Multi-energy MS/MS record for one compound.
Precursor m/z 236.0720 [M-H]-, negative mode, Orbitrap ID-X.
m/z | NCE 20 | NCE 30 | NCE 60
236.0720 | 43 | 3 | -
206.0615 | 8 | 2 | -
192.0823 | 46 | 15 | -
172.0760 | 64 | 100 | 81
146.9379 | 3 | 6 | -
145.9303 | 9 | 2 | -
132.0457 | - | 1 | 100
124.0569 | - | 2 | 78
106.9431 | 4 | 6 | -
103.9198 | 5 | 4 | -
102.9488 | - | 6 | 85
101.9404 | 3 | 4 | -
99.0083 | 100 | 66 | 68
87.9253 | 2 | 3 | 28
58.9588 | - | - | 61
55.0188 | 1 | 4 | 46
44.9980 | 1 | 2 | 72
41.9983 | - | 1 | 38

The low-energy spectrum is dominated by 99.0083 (C4H3O3-), the high-energy spectrum by 132.0457 (C8H6NO-).
Exercise: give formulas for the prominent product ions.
192.0823 C11H11FNO-; 172.0760 C11H10NO-; 132.0457 C8H6NO-; 124.0569 C7H7FN-; 99.0083 C4H3O3-; 55.0188 C3H3O-; 44.9980 CHO2-; 41.9983 CNO-
Which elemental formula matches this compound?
C12H12FNO3
Inferred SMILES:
Cc1ccc(N2CC(C(=O)O)CC2=O)c(F)c1
